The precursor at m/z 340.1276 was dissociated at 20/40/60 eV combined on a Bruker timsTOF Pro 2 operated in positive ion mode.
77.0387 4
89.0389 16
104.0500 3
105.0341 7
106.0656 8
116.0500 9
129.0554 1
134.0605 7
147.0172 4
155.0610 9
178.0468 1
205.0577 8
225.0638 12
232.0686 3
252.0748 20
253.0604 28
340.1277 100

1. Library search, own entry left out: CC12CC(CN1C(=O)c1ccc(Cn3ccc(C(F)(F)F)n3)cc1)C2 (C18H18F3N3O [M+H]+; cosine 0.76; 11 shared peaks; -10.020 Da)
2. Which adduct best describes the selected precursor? [M+H]+
3. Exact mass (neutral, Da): 339.1195
4. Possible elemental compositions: C12H26N3O2PS2 (-0.2 ppm), C16H16F3N3O2 (+2.5 ppm), C13H20ClF6N (+4.4 ppm); 64 CHNOPSFCl formulas within 10 ppm
5. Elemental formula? C16H16F3N3O2
6. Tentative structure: CC1(NC(=O)c2ccc(Cn3ccc(C(F)(F)F)n3)cc2)COC1
